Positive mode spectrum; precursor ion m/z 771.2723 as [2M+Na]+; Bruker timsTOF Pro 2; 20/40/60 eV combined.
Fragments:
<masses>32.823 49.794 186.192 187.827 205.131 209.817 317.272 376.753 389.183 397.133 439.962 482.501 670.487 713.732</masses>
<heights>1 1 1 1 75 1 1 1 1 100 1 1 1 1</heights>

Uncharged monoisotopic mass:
374.1413
Which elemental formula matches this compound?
C18H22N4O3S
Which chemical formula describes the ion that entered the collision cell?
C36H44N8NaO6S2+
Which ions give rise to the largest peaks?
205.131 C10H18N2NaO+
Putative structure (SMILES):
CSc1[nH]c(=O)c(C(=O)NC2CCC(C(=O)N3CCCC3)C2)cc1C#N
